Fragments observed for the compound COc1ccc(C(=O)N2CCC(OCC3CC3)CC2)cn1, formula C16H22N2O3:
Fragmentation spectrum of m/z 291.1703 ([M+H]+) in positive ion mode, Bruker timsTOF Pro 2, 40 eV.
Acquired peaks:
small (≤ 5 %): m/z 80.0498 [C5H6N+],106.0293 [C6H4NO+],291.1692 [C16H23N2O3+]
medium (5–30 %): m/z 108.0452 [C6H6NO+],95.0133,138.0556 [C7H8NO2+]
large (> 30 %): m/z 136.0400 [C7H6NO2+]
CCS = 174.0
